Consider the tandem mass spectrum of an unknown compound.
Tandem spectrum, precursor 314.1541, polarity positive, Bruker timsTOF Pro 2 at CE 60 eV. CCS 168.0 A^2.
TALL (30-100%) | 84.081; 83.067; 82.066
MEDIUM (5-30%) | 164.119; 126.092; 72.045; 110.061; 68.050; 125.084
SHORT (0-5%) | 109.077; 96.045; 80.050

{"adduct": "[M+H]+", "formula": "C14H23N3O3S", "smiles": "Cc1nccn1C1CCCN(C(=O)CS(=O)(=O)C(C)C)C1"}
